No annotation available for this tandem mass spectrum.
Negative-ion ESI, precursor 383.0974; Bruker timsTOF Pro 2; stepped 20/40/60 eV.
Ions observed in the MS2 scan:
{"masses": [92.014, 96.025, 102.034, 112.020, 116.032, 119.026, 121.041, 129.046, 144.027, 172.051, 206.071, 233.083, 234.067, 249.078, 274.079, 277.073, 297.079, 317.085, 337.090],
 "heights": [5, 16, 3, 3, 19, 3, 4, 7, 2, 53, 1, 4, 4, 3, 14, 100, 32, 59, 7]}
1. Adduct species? [M+HCOO]-
2. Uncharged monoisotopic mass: 338.0991
3. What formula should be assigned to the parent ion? C16H14F3N4O4-
4. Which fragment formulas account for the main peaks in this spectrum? 317.085 C15H11F2N4O2-, 277.073 C15H9N4O2-, 172.051 C9H6N3O-
5. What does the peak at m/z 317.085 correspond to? C15H11F2N4O2-
6. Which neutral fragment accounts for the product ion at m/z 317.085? CH3FO2
7. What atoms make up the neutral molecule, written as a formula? C15H13F3N4O2
8. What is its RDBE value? 10
9. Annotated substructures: amide; benzene ring; pyrrolidine; trifluoromethyl
10. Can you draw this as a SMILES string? NC(=O)C1CN(C(=O)c2cnc3ccccc3n2)CC1C(F)(F)F
